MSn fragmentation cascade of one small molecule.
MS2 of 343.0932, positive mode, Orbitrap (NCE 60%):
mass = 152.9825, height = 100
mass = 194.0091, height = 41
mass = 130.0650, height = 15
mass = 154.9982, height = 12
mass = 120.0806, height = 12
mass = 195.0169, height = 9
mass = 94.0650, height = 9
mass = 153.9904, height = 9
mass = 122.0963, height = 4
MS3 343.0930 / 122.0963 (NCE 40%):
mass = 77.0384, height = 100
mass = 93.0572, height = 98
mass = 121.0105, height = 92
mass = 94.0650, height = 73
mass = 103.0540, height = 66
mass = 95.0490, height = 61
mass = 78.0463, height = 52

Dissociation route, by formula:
C18H19N2OS2+, minus C10H7NOS2 gives C8H12N+
Q: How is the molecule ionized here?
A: [M+H]+
Q: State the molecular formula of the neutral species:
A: C18H18N2OS2
Q: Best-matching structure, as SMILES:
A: CCc1ccccc1NC(=O)Cc1sc(C)nc1-c1cccs1
